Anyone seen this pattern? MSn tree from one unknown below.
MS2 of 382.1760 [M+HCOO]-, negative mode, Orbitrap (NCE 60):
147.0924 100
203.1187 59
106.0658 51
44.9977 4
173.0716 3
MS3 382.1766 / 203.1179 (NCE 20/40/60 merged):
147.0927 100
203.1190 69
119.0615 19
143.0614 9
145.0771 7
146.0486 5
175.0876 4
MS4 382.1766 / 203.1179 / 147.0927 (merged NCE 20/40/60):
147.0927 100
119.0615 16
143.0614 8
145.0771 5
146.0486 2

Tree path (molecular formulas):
C21H24N3O4-, minus C9H9NO3 gives C12H15N2O-, minus C3H4O gives C9H11N2-
Identify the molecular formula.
C20H23N3O2
Putative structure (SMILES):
CCC(=O)N1CCCc2ccc(NC(=O)Nc3cccc(C)c3)cc21
